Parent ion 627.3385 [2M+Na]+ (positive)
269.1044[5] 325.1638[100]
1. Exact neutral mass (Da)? 302.1743
2. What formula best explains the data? C16H22N4O2
3. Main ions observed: 325.1638 C16H22N4NaO2+
4. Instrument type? Bruker timsTOF Pro 2
5. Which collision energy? 60 eV
6. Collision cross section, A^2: 245.9
